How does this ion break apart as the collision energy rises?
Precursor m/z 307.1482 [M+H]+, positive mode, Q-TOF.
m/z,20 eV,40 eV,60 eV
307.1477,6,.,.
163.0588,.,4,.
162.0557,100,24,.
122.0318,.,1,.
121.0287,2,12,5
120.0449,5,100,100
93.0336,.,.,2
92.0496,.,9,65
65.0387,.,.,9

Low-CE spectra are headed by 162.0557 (C9H8NO2+); high-CE spectra are headed by 120.0449 (C7H6NO+).
Fragments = 162.0557 C9H8NO2+, 120.0449 C7H6NO+, 92.0496 C6H6N+
Formula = C16H22N2O2S
Smiles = O=C(C)Nc1ccc(C(=O)NC2CCCCC2SC)cc1
